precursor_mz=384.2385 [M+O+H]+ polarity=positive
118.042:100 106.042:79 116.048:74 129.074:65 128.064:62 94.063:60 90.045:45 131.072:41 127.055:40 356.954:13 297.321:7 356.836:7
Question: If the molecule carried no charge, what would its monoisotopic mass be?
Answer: 367.2372
Question: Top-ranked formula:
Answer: C21H29N5O
Question: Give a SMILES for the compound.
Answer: CC(C)(C)n1cc(CN(Cc2ccc(C(=O)NC3CC3)cc2)C2CC2)nn1
Question: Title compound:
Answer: 4-({[(1-tert-butyl-1H-1,2,3-triazol-4-yl)methyl](cyclopropyl)amino}methyl)-N-cyclopropylbenzamide
Question: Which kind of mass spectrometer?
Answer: Bruker timsTOF Pro 2
Question: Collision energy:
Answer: 60 eV
Question: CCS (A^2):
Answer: 199.0
